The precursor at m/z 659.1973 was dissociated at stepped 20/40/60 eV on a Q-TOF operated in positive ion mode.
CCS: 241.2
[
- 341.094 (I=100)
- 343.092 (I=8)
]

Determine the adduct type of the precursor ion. [2M+Na]+
Based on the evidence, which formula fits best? C16H18N2O3S
